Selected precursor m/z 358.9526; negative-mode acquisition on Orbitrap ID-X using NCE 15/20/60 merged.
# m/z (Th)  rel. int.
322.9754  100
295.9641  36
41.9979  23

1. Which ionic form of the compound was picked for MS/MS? [M+Cl]-
2. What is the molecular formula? C9H8BrF3N4O
3. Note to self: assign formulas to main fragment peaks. 322.9754 C9H7BrF3N4O-; 295.9641 C8H6BrF3N3O-; 41.9979 CNO-
4. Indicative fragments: 41.9979 = cyanate
5. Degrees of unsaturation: 6
6. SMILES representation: Cc1c(Br)c(C(F)(F)F)nn1CC(=O)NCC#N
7. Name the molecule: 2-[4-bromo-5-methyl-3-(trifluoromethyl)-1H-pyrazol-1-yl]-N-(cyanomethyl)acetamide
